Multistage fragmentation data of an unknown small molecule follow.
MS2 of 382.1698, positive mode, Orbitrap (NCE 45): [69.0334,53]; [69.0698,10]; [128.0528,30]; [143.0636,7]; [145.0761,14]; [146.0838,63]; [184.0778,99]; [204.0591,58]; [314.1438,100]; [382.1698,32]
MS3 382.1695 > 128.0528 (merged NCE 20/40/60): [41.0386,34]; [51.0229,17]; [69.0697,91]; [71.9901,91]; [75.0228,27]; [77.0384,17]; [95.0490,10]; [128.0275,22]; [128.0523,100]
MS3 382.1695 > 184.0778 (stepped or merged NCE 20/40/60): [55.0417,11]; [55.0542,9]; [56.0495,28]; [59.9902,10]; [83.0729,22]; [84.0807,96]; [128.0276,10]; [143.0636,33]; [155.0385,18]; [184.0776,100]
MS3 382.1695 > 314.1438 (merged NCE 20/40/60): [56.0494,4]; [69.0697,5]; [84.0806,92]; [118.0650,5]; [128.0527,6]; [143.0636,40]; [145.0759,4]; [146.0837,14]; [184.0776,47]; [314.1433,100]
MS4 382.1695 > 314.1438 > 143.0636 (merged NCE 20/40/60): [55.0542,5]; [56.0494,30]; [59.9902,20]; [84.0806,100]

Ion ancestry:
C20H24N5OS+ -(C4H4O)-> C16H20N5S+
PRECURSOR_TYPE: [M+H]+. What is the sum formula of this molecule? C20H23N5OS. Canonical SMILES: C1(C(=O)Nc2c(-c3ccc(C)cc3)nc3sc(N4CCCCC4)nn23)CC1. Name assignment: N-[6-(4-METHYLPHENYL)-2-(PIPERIDIN-1-YL)IMIDAZO[2,1-B][1,3,4]THIADIAZOL-5-YL]CYCLOPROPANECARBOXAMIDE.
